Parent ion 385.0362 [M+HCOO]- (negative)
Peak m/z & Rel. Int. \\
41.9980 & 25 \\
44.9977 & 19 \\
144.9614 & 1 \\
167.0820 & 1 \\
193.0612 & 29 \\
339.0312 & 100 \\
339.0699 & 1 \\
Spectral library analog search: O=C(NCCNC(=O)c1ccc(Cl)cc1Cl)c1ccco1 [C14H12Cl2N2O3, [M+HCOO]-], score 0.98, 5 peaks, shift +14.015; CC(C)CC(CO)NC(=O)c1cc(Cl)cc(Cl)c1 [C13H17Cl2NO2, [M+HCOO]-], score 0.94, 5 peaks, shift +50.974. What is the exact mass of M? 340.0381. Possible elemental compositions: C15H14Cl2N2O3 (-0.4 ppm), C9H9ClN10OS (+2.9 ppm), C11H9FN6O4S (-3.0 ppm), C13H13ClN4O3S (-5.0 ppm); 67 CHNOPSFCl formulas within 5 ppm. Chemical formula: C15H14Cl2N2O3. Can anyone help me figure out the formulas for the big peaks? 339.0312 C15H13Cl2N2O3-; 193.0612 C9H9N2O3-; 41.9980 CNO-. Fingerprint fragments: 41.9980 = cyanate. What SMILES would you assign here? O=C(NCCCNC(=O)c1cc(Cl)ccc1Cl)c1ccco1. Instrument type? Orbitrap ID-X. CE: NCE 15/20/60 merged.
